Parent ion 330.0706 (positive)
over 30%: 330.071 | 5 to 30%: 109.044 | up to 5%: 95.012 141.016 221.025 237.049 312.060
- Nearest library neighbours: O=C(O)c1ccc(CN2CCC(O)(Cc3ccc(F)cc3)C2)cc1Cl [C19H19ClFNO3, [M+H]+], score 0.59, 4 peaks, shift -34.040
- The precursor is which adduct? [M+H]+
- Candidate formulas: C16H12FN3O2S (-0.3 ppm), C8H16FN5O4S2 (+1.7 ppm), C17H16NO2PS (-1.9 ppm); 42 CHNOPSFCl formulas within 5 ppm
- What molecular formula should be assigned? C16H12FN3O2S
- Can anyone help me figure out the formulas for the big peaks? 312.060 C16H11FN3OS+, 109.044 C7H6F+, 95.012 C5H3O2+
- Write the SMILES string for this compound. O=C(Nc1ccc(SCc2ccccc2F)nn1)c1ccco1
- Instrument: Orbitrap ID-X
- Collision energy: NCE 20
